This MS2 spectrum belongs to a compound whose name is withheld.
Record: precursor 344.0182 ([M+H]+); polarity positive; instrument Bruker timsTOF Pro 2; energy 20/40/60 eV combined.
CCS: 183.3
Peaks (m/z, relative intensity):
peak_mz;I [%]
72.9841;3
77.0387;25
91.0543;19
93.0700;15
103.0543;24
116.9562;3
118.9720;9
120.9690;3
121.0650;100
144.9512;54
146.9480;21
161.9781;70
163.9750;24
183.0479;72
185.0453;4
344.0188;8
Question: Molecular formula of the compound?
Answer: C14H14ClNO3S2
Question: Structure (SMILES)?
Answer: CC(NC(=O)c1ccc(Cl)s1)c1ccc(S(C)(=O)=O)cc1
